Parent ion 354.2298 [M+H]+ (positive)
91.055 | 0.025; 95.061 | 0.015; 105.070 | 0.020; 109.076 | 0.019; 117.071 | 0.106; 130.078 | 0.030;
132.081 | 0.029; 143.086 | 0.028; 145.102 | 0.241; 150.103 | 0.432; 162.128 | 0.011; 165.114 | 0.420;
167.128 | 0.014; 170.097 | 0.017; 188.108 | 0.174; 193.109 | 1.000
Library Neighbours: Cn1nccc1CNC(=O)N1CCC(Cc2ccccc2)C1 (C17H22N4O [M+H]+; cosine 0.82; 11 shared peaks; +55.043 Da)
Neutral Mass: 353.2216
Candidate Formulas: C20H27N5O (+2.7 ppm), C16H33ClFN3O2 (-5.7 ppm), C18H37Cl2NO (-7.6 ppm), C13H32N5O4P (+9.4 ppm); 21 CHNOPSFCl formulas within 10 ppm
Formula: C20H27N5O
Fragments: 193.109 C9H13N4O+; 188.108 C12H14NO+; 165.114 C8H13N4+; 150.103 C8H12N3+; 145.102 C11H13+
Diagnostic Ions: 91.055 = benzyl/tropylium
Smiles: CCC1c2ccccc2CCN1C(=O)NCc1cc(C)nc(N(C)C)n1
Name: N-{[2-(dimethylamino)-6-methylpyrimidin-4-yl]methyl}-1-ethyl-1,2,3,4-tetrahydroisoquinoline-2-carboxamide
Instrument: Bruker timsTOF Pro 2
Collision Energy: 40 eV
Ccs: 190.7
